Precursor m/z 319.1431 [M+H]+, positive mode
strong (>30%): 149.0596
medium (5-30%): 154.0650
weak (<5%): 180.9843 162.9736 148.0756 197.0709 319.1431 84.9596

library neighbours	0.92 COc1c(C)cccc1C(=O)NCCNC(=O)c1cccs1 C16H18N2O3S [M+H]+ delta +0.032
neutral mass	318.1368
formula	C20H18N2O2
groups	amide; methoxy; benzene ring
smiles	COc1cc(C)ccc1C(=O)NN=Cc1cccc2ccccc12
instrument	Orbitrap ID-X
collision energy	30% (normalized)
